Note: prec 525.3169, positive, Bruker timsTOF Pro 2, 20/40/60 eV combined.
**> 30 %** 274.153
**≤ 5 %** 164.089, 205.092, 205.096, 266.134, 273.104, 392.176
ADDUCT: [2M+Na]+
NEUTRAL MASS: 251.1634
FORMULA: C13H21N3O2
NAME: N-(1-tert-butyl-5-oxopyrrolidin-3-yl)-3-methylideneazetidine-1-carboxamide
SMILES: C=C1CN(C(=O)NC2CC(=O)N(C(C)(C)C)C2)C1
